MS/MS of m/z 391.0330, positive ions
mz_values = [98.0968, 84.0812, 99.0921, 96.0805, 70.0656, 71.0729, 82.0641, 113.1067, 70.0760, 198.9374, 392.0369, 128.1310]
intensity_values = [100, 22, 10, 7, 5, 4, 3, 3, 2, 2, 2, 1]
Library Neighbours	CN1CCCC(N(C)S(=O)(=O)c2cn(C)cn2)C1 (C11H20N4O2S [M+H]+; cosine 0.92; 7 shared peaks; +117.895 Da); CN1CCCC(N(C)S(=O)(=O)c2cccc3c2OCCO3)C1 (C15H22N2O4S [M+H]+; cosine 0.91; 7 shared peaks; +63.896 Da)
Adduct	[M+H]+
Neutral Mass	390.0249
Formula	C14H19BrN2O4S
Fragments	99.0921 C5H11N2+; 98.0968 C6H12N+; 96.0805 C6H10N+; 84.0812 C5H10N+; 82.0641 C5H8N+; 71.0729 C4H9N+; 70.0656 C4H8N+
Smiles	CN1CCCC(N(C)S(=O)(=O)c2ccc(C(=O)O)cc2Br)C1
Instrument	Bruker timsTOF Pro 2
Collision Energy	40 eV
Ccs	183.5
